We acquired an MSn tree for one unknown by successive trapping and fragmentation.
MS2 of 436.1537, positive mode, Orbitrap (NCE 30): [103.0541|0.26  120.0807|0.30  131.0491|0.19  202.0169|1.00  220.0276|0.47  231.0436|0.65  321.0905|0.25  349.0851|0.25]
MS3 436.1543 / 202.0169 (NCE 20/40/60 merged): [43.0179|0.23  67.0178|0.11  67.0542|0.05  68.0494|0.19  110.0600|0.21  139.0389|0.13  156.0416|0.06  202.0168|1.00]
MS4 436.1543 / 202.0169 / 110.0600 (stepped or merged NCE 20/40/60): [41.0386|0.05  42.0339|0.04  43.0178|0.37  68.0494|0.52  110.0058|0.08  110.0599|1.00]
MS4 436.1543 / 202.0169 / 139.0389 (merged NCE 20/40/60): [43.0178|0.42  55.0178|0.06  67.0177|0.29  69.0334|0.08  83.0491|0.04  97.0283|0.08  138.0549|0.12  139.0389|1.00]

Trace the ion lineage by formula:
C20H26N3O6S+, minus C13H18N2O2 gives C7H8NO4S+, minus CO3S gives C6H8NO+
- Note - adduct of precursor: [M+H]+
- Anyone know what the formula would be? C20H25N3O6S
- What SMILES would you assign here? Cc1oc(C)c(S(N)(=O)=O)c1C(=O)NCC(C(=O)N1CCOCC1)c1ccccc1
